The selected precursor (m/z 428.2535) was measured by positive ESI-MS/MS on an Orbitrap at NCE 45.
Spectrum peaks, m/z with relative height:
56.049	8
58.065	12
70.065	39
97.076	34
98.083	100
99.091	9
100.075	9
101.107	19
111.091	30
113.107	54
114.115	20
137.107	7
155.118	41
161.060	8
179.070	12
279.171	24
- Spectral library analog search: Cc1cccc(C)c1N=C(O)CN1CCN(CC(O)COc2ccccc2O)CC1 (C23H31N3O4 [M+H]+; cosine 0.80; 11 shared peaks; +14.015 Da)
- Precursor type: [M+H]+
- What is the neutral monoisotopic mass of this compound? 427.2471
- So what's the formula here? C24H33N3O4
- Ontology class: Benzenoids > Phenol ethers > Anisoles
- Putative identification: ranolazine
- Best-matching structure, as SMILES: COc1ccccc1OCC(O)CN1CCN(CC(=O)Nc2c(C)cccc2C)CC1
